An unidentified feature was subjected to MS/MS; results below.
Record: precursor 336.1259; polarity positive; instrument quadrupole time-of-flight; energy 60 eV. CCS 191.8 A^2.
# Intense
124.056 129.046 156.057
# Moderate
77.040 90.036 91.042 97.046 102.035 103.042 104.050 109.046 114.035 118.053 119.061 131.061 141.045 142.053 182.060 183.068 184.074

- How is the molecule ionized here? [M+H]+
- Best-fit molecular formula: C18H14FN5O
- Structure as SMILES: Cc1cc(F)ccc1NC(=O)c1ccc(-n2ncc(C#N)c2N)cc1
